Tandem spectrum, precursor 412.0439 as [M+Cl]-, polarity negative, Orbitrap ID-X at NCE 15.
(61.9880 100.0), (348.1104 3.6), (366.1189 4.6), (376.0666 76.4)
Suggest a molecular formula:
C18H14ClF2N3O2
Precursor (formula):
C18H14Cl2F2N3O2-
